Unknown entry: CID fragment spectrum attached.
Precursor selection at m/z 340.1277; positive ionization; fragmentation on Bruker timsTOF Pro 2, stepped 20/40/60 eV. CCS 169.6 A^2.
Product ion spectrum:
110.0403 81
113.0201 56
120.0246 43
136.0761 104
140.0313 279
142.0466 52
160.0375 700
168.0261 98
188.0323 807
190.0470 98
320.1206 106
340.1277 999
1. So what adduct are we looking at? [M+H]+
2. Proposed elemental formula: C16H16F3N3O2
3. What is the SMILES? Cc1cc(C2CCCN2C(=O)c2ccc(C(F)(F)F)nc2C)on1
